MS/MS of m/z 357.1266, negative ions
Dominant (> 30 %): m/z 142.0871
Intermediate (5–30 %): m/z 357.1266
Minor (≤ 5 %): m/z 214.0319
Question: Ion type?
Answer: [M-H]-
Question: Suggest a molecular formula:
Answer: C19H22N2O3S
Question: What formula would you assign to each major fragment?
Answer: 142.0871 C7H12NO2-
Question: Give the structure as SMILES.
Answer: C1(C)CCC(C(=O)O)CN1C(=O)Cc1csc(Cc2ccccc2)n1
Question: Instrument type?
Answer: Bruker timsTOF Pro 2
Question: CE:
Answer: 20/40/60 eV combined
Question: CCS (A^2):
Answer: 196.4
